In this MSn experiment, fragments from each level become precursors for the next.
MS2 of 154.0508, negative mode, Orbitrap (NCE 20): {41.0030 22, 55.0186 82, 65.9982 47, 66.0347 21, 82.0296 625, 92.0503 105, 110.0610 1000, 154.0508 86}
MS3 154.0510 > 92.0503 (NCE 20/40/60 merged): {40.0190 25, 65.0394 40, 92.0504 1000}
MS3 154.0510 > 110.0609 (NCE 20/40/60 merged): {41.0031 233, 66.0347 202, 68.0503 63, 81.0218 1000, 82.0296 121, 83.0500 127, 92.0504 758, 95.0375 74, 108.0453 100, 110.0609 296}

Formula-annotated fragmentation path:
C7H8NO3- -(CH2O3)-> C6H6N-
C7H8NO3- -(CO2)-> C6H8NO-
The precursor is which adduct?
[M-H]-
Formula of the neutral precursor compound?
C7H9NO3
Best-matching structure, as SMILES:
CCc1noc(C)c1C(=O)O
